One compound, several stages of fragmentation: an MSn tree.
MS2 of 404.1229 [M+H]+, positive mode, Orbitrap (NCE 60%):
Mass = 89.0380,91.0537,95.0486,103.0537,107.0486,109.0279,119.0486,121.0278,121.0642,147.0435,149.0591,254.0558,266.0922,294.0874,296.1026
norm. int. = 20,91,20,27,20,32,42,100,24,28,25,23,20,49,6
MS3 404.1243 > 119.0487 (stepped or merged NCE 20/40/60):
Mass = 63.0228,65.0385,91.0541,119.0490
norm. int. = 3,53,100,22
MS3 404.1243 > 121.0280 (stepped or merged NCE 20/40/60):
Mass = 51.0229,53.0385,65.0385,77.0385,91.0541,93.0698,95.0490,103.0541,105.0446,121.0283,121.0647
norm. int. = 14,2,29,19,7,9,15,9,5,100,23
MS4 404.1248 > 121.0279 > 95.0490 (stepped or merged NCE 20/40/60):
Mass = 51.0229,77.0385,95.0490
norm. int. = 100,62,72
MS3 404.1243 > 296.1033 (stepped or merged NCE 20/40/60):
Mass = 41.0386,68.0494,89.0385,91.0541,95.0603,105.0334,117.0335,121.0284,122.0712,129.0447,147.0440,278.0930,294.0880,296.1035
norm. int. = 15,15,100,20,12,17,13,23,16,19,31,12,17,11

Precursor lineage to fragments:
C22H18N3O5+ -(C14H11N3O4)-> C8H7O+
C22H18N3O5+ -(C15H13N3O3)-> C7H5O2+
C22H18N3O5+ -(C6H4O2)-> C16H14N3O3+
{"formula": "C22H17N3O5", "smiles": "O=C(Nc1cnn(CC2COc3ccccc3O2)c1)c1cc(=O)c2ccccc2o1"}
